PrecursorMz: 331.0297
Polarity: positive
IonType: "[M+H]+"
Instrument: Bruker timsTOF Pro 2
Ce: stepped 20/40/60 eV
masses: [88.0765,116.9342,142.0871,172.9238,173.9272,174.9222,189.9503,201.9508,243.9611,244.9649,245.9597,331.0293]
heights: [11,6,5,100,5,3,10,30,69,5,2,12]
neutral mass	330.0215
precursor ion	C12H16BrN2O4+
fragments	243.9611 C8H7BrNO3+, 201.9508 C6H5BrNO2+, 189.9503 C5H5BrNO2+, 172.9238 C5H2BrO2+, 142.0871 C7H12NO2+, 116.9342 C3H2Br+, 88.0765 C4H10NO+
neutral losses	C4H9NO (morpholine) to 243.9611
formula	C12H15BrN2O4
rdbe	6
smiles	O=C(NCCC(=O)N1CCOCC1)c1ccc(Br)o1
